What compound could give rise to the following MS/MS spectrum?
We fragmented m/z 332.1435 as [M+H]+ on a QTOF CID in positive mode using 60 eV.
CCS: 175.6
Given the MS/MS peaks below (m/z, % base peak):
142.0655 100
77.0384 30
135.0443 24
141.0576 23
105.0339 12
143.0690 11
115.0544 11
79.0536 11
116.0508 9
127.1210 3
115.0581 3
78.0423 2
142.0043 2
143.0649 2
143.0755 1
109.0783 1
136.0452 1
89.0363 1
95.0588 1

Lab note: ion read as [M+H]+, so M = 332.1435 - 1.0073 = 331.1362 Da.
Of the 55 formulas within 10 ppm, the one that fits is C17H21N3O2S (+2.3 ppm, RDBE 9).
The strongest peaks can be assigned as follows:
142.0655 C10H8N+, loss of C7H14N2O2S
141.0576 C10H7N+, loss of C7H15N2O2S
79.0536 C6H7+, loss of C11H15N3O2S
77.0384 C6H5+, loss of C11H17N3O2S; phenyl
Correct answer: O=S(=O)(Cc1cccc2cccnc12)N1CCN2CCCC2C1 with formula C17H21N3O2S
Note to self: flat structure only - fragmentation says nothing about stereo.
